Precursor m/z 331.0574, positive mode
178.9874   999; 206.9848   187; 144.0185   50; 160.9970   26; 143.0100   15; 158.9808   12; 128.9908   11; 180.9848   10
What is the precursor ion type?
[M+H]+
So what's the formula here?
C13H10ClF3N4O
Annotate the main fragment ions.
178.9874 C7H3ClF3+
What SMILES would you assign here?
O=C(c1cc(Cl)cc(C(F)(F)F)c1)N1CCn2cnnc2C1
MS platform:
Bruker timsTOF Pro 2
Which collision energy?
60 eV
Collision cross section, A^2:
176.9
